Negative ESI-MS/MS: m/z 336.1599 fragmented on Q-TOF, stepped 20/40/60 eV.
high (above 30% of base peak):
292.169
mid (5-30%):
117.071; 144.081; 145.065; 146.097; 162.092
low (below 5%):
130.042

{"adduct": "[M-H]-", "neutral_mass": "337.1678", "neutral_losses": "CO2 (carbon dioxide) to 292.169", "formula": "C21H23NO3", "rdbe": "11", "smiles": "CC(CC(=O)N1CCCc2ccccc2C1)(C(=O)O)c1ccccc1"}
